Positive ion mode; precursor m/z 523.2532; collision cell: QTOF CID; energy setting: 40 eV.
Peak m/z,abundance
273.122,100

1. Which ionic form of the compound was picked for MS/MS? [2M+Na]+
2. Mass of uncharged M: 250.1317
3. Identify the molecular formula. C13H18N2O3
4. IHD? 6
